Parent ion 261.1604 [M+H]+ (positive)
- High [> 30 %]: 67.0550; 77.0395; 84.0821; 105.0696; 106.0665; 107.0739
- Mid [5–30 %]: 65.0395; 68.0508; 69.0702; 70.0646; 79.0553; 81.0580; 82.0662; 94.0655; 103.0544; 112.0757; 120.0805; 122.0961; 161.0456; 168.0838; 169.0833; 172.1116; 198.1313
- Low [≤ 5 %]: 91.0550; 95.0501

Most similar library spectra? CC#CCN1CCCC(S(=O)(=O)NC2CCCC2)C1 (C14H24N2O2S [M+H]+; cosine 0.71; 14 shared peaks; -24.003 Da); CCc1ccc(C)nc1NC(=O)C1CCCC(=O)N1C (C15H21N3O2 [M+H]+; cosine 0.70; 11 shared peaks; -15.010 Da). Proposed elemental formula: C15H20N2O2. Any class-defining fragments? 77.0395 = phenyl. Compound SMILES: Cc1ccc(NC(=O)C2CCCCC(=O)N2)c(C)c1. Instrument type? Bruker timsTOF Pro 2. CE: 60 eV.
